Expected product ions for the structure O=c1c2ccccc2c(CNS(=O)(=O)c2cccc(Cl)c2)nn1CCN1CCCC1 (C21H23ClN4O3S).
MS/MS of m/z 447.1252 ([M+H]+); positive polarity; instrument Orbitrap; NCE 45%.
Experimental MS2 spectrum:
376.0515 (int. 100.0) C17H15ClN3O3S+; 174.9611 (int. 8.5) C6H4ClO2S+; 200.0813 (int. 8.5) C11H10N3O+; 201.0891 (int. 7.2); 173.0706 (int. 6.9) C10H9N2O+
